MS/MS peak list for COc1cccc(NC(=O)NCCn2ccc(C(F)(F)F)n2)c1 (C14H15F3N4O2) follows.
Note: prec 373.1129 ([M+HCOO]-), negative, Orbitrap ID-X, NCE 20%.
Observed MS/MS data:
strong (>30%): 44.9977 122.0606 135.0170 204.0382 327.1067
medium (5-30%): 41.9981 107.0372
